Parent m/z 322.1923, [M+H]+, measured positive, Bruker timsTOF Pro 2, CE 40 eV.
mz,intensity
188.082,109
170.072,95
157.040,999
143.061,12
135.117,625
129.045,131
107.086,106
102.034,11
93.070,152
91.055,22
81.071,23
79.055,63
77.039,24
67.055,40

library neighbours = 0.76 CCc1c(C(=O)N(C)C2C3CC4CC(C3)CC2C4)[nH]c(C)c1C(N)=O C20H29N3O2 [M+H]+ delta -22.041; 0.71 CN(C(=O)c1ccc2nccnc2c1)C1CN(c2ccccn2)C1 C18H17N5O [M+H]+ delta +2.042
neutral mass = 321.1841
formula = C20H23N3O
fragments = 188.082 C10H10N3O+, 170.072 C10H8N3+, 157.040 C9H5N2O+, 135.117 C10H15+, 129.045 C8H5N2+, 107.086 C8H11+, 93.070 C7H9+, 79.055 C6H7+
diagnostic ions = 77.039 = phenyl
rdbe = 11
smiles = CN(C(=O)c1cccc2nccnc12)C1C2CC3CC(C2)CC1C3
